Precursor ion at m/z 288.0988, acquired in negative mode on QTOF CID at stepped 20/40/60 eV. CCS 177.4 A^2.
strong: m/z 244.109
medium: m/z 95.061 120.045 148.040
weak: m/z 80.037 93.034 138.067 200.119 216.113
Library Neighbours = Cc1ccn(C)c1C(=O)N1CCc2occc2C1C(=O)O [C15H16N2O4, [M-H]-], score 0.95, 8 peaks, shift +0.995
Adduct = [M-H]-
Candidate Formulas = C14H15N3O4 (-0.6 ppm), C11H16FN3O5 (-4.6 ppm), C8H20ClN3O6 (+7.0 ppm), C10H11N9O2 (+8.7 ppm), C17H17ClFN (+9.4 ppm); 30 CHNOPSFCl formulas within 10 ppm
Formula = C14H15N3O4
Precursor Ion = C14H14N3O4-
Smiles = Cc1ncc(C(=O)N2CCc3occc3C2C(=O)O)n1C
